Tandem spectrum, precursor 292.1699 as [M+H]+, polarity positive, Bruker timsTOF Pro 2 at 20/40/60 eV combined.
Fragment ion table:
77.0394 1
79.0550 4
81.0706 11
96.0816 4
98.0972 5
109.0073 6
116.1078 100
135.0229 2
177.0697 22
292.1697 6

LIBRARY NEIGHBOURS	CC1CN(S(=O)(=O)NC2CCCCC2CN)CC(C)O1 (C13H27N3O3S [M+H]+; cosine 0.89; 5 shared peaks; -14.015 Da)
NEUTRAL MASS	291.1617
FORMULA	C12H25N3O3S
SMILES	CC1CN(S(=O)(=O)NC2CCCC2CN)C(C)CO1
